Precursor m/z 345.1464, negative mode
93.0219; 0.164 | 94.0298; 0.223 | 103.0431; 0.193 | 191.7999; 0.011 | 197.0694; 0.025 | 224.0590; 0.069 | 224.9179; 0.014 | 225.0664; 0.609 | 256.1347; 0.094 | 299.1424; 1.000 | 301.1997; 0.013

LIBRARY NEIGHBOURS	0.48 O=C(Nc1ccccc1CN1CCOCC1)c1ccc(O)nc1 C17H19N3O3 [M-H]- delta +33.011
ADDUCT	[M+HCOO]-
FORMULA	C17H20N2O3
FRAGMENTS	299.1424 C17H19N2O3-; 225.0664 C13H9N2O2-; 103.0431 C7H5N-; 94.0298 C5H4NO-; 93.0219 C5H3NO-
RDBE	9
SMILES	CC(C)(C)OCc1ccc(NC(=O)c2cc[nH]c(=O)c2)cc1
NAME	N-{4-[(tert-butoxy)methyl]phenyl}-2-oxo-1,2-dihydropyridine-4-carboxamide
INSTRUMENT	Bruker timsTOF Pro 2
COLLISION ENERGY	40 eV
CCS	190.9
